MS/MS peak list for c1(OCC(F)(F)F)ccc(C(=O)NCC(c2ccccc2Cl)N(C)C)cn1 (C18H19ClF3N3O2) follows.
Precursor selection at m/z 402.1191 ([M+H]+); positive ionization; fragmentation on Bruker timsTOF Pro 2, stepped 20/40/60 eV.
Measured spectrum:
> 30 %:
204.0283,357.0620
5–30 %:
93.0221,176.0329,402.1202
≤ 5 %:
136.0382
Ion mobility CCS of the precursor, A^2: 196.0
